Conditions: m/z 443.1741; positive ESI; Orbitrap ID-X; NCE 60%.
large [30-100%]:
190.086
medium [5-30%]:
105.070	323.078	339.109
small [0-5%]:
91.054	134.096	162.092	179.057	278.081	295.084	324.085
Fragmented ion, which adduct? [M+H]+. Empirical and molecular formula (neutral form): C22H26N4O4S. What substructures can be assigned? amide, aniline nitrogen, sulfonamide, benzene ring, morpholine. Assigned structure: O=C(NCCN1c2ccccc2N(C2CC2)S1(=O)=O)c1ccc(N2CCOCC2)cc1.
